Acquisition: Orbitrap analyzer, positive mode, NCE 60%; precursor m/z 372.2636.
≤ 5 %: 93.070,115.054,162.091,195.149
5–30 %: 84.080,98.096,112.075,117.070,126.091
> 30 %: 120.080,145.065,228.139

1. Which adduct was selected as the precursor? [M+H]+
2. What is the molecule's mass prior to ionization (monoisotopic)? 371.2573
3. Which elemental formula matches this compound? C22H33N3O2
4. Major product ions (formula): 228.139 C15H18NO+; 145.065 C10H9O+; 120.080 C8H10N+
5. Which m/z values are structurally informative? 84.080 = tetrahydropyridinium (piperidine type)
6. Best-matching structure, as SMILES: CC(=O)NC(CC(=O)N1CCCC1CN1CCCCC1)c1ccc(C)cc1
